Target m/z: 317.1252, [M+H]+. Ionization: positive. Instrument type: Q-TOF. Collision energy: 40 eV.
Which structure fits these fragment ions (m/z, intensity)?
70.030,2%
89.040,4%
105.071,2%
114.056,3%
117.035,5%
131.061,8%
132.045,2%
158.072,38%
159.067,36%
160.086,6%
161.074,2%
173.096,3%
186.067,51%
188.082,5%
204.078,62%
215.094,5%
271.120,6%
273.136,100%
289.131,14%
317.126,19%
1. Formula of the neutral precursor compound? C15H16N4O4
2. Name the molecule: 4-[2-methyl-4-(1H-1,2,4-triazol-1-yl)benzoyl]morpholine-3-carboxylic acid
3. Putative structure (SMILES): Cc1cc(-n2cncn2)ccc1C(=O)N1CCOCC1C(=O)O
